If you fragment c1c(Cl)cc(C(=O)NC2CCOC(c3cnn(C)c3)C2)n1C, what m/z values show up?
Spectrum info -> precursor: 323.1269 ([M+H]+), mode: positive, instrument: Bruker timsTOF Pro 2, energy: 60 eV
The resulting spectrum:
strong (>30%): 114.011 [C5H5ClN+] 142.006 [C6H5ClNO+]
medium (5-30%): 78.034 [C5H4N+] 83.060 [C4H7N2+] 87.000 95.060 [C5H7N2+] 109.076 [C6H9N2+]
Collision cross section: 185.4
